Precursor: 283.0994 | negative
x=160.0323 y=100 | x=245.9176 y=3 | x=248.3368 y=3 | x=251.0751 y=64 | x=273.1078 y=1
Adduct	[M-H]-
Formula	C15H13FN4O
Neutral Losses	CH4O (methanol) to 251.0751
Smiles	COc1ncccc1CNc1ncnc2c(F)cccc12
Instrument	Bruker timsTOF Pro 2
Collision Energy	40 eV
Ccs	180.8
